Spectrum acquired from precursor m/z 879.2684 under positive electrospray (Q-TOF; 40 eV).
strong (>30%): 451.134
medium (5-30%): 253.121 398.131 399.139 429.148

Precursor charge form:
[2M+Na]+
From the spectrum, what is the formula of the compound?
C22H24N2O5S
Elemental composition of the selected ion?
C44H48N4NaO10S2+
Structure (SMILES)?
COc1cc2c(cc1OC)C(c1ccccc1)N(S(=O)(=O)c1c(C)noc1C)CC2
